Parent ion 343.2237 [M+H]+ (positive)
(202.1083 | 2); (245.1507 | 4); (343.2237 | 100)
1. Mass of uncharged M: 342.2168
2. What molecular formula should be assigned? C18H26N6O
3. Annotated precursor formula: C18H27N6O+
4. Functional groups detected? amide; pyridine
5. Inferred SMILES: CCC(CC)C(=O)NCCNc1ccc(Nc2cccc(C)n2)nn1
6. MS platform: Orbitrap ID-X
7. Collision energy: NCE 20
